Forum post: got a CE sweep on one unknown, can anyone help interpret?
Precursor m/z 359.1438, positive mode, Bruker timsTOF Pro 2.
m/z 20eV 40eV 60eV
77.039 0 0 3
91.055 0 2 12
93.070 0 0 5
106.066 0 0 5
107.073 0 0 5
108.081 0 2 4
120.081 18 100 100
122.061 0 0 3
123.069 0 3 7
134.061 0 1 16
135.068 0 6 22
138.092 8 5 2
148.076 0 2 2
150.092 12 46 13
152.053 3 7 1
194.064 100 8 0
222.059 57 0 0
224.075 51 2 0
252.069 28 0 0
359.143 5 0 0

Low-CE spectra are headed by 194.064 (C10H12NOS+); high-CE spectra are headed by 120.081 (C8H10N+).
Fragmented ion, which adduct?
[M+H]+
Interpreted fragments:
252.069 C12H14NO3S+; 224.075 C11H14NO2S+; 222.059 C11H12NO2S+; 194.064 C10H12NOS+; 150.092 C9H12NO+; 135.068 C8H9NO+; 134.061 C8H8NO+; 120.081 C8H10N+
What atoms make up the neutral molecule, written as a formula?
C19H22N2O3S
Any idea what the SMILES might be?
COc1ccc(C)cc1NC(=O)CSCC(=O)Nc1ccc(C)cc1
